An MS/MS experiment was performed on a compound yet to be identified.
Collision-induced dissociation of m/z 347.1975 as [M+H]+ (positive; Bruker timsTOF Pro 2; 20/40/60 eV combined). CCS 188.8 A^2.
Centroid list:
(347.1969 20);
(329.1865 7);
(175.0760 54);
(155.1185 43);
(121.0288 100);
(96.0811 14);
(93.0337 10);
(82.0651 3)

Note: [M+H]+ assumed; M = 347.1975 - 1.0073 = 346.1902 Da.
Mass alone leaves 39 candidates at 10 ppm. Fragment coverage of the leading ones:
C12H26N8O2S +0.8 ppm, 73%
C19H26N2O4 +2.8 ppm, 100%
C13H27N6O3P +5.8 ppm, 77%
C12H23FN8O3 +7.2 ppm, 77%
C19H26N2O4 accounts for the largest share of fragment intensity and is selected (+2.8 ppm, RDBE 8).
Annotated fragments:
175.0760 C11H11O2+, loss of C8H16N2O2
155.1185 C8H15N2O+, loss of C11H12O3
121.0288 C7H5O2+, loss of C12H22N2O2
96.0811 C6H10N+, loss of C13H17NO4
93.0337 C6H5O+, loss of C13H22N2O3
Substructure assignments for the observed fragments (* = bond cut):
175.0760 *C(=O)c1ccc(OC2CCC2)cc1
155.1185 *N1CCCC(*)(CC(=O)NC)C1
121.0288 *Oc1ccc(C(*)=O)cc1
93.0337 *Oc1ccc(*)cc1
The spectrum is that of 2-[1-(4-cyclobutoxybenzoyl)-3-hydroxypiperidin-3-yl]-N-methylacetamide, C19H26N2O4, SMILES N1(C(=O)c2ccc(OC3CCC3)cc2)CCCC(O)(CC(=O)NC)C1.
